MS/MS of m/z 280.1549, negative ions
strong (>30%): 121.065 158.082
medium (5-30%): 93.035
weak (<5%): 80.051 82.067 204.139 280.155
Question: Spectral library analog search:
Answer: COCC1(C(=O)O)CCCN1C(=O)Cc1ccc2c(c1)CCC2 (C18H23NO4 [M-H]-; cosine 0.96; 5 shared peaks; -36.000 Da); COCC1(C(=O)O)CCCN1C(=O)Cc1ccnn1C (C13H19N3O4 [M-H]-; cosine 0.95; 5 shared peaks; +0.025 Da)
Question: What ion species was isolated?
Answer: [M-H]-
Question: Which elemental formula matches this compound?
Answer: C15H23NO4
Question: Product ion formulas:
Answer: 204.139 C13H18NO-, 158.082 C7H12NO3-, 121.065 C8H9O-, 93.035 C6H5O-, 82.067 C5H8N-
Question: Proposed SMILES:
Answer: COCC1(C(=O)O)CCCN1C(=O)CC1=CCCCC1
Question: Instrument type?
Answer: Bruker timsTOF Pro 2
Question: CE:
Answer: 20/40/60 eV combined
Question: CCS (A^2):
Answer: 171.2
